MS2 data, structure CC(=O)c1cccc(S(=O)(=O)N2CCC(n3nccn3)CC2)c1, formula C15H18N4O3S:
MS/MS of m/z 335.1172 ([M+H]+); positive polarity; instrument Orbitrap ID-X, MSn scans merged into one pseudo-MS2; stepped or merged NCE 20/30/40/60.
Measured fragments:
m/z,norm. int. (%),ion
65.038,26,C5H5+
91.054,100,C7H7+
119.049,24,C8H7O+
137.059,42,
147.055,30,
212.037,44,C9H10NO3S+
266.084,67,C13H16NO3S+
335.117,22,C15H19N4O3S+
